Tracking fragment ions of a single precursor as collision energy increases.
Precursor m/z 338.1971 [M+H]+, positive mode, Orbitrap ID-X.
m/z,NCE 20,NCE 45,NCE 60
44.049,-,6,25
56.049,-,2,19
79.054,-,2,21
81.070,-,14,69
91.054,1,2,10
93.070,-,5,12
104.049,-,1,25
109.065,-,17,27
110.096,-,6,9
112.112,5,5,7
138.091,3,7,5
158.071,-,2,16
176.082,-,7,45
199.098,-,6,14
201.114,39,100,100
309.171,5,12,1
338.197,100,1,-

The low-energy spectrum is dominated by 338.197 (C19H24N5O+), the high-energy spectrum by 201.114 (C11H13N4+).
Determine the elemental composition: C19H23N5O. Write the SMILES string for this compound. O=C(C1CC12CCNCC2)N1CCn2c(nnc2-c2ccccc2)C1.
